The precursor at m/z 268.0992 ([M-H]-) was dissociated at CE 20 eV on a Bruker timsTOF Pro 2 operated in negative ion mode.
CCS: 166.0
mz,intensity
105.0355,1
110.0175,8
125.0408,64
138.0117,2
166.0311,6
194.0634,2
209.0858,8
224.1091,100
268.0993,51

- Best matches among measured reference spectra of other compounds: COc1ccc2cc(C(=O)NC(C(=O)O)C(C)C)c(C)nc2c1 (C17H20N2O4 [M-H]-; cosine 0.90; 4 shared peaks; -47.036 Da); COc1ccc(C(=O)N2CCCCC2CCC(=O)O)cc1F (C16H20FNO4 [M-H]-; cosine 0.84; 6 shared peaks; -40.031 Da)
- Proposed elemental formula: C13H16FNO4
- What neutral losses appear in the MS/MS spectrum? CO2 (carbon dioxide) to 224.1091
- What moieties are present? carboxylic acid; amide; methoxy; benzene ring; aryl fluoride
- Structure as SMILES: COc1ccc(C(=O)NC(C(=O)O)C(C)C)cc1F
- Compound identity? (2R)-2-[(3-fluoro-4-methoxyphenyl)formamido]-3-methylbutanoic acid
